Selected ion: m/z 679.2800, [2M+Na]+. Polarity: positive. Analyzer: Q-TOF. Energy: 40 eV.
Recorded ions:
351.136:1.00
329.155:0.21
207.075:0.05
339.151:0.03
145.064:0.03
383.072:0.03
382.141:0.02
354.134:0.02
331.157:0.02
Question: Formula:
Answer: C15H24N2O4S
Question: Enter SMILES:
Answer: Cc1ccc(C)c(OCC(O)CN2CCC(S(N)(=O)=O)C2)c1
